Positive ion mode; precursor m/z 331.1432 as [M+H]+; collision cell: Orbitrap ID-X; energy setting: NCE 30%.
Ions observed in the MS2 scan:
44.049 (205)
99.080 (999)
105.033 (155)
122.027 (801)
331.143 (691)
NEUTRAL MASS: 330.1362
FORMULA: C13H22N4O4S
FRAGMENTS: 122.027 C3H8NO2S+, 99.080 C6H11O+, 44.049 C2H6N+
SMILES: CN(CC(=O)Nc1cnn(CC2CCOCC2)c1)S(C)(=O)=O
